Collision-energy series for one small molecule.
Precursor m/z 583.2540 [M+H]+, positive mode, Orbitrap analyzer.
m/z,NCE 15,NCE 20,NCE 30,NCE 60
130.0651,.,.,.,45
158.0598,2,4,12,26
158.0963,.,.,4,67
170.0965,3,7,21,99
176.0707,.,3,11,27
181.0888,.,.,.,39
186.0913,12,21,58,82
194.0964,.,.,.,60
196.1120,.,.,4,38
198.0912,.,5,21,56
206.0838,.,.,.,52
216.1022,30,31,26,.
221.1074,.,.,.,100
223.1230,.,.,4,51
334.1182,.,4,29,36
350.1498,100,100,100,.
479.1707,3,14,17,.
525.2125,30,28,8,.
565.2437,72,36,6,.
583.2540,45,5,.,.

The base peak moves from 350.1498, C20H20N3O3+, at the lowest energy to 221.1074, C15H13N2+, at the highest.
- Assigned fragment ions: 565.2437 C33H33N4O5+; 525.2125 C30H29N4O5+; 479.1707 C28H23N4O4+; 350.1498 C20H20N3O3+; 334.1182 C19H16N3O3+; 223.1230 C15H15N2+; 221.1074 C15H13N2+; 216.1022 C13H14NO2+
- What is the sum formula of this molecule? C33H34N4O6
- Chemotaxonomic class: Pyrroloindoles
- In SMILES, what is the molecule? COC1C2(O)C(=O)N3C=CC(C)(C)c4[nH]c5ccccc5c4C=C3C(=O)N2C23C(CO)C(C)(C)N2c2ccccc2C13O
- What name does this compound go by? Okaramine D
- Which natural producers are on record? Penicillium simplicissimum
